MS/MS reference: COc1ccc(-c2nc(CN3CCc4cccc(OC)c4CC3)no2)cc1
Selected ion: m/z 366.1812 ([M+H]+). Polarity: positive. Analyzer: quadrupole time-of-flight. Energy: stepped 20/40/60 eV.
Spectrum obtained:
91.0549:56[C7H7+] 105.0705:20[C8H9+] 121.0654:23[C8H9O+] 131.0498:26[C9H7O+] 135.0447:41 146.0723:66[C8H8N3+] 160.0766:29[C10H10NO+] 161.0960:153[C11H13O+] 175.0997:34[C11H13NO+] 190.1237:999[C12H16NO+] 366.1821:78[C21H24N3O3+]
Ion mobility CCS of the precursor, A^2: 191.5
